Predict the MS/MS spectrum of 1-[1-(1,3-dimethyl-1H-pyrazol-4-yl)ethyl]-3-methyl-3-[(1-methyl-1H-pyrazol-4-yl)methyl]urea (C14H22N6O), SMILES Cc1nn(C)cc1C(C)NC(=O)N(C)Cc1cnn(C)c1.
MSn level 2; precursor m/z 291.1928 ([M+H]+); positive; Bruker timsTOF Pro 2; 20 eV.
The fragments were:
123.0921 999
166.0977 412
95.0607 276
291.1931 262
97.0763 161
195.1244 106
126.1029 48
152.0819 42
138.1030 40
113.0713 38
83.0609 26
Ion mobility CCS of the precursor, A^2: 167.4
